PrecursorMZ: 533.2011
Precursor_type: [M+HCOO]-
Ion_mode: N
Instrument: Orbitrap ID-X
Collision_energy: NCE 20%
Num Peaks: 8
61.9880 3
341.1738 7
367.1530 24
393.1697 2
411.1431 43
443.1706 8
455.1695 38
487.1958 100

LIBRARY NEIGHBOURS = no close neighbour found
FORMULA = C26H32O9
SMILES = C=C1CC2C3(C)C(=C(O)C(=O)C2(C)C2(C(=O)OC)C(=O)C(C)OC(=O)C12C)C(C)(C)C(=O)CC3O
